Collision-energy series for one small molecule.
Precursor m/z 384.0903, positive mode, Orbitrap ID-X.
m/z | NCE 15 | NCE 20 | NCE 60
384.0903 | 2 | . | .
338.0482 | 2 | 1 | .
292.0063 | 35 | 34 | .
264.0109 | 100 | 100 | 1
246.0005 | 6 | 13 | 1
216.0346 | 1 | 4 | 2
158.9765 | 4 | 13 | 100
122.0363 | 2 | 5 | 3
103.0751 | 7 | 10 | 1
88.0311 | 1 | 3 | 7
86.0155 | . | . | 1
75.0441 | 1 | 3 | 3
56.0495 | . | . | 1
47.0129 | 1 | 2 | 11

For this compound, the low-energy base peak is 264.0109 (C10H13Cl2NOP+) and the high-energy base peak is 158.9765 (C7H5Cl2+).
How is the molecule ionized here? [M+H]+. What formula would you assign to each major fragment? 292.0063 C11H13Cl2NO2P+; 264.0109 C10H13Cl2NOP+; 246.0005 C10H11Cl2NP+; 158.9765 C7H5Cl2+. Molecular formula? C15H24Cl2NO4P. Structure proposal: CCOC(OCC)P(=O)(O)CCCNCc1ccc(Cl)c(Cl)c1.
